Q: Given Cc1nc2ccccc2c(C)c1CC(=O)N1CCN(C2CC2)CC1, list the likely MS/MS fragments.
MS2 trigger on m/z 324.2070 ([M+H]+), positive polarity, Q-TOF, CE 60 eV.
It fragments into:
strong (>30%): 170.097 [C12H12N+]
medium (5-30%): 198.092 [C13H12NO+] 168.081 [C12H10N+] 157.089 [C11H11N+] 156.081 [C11H10N+] 155.073 [C11H9N+] 154.066 [C11H8N+] 142.066 [C10H8N+] 128.062
weak (<5%): 130.066 129.070
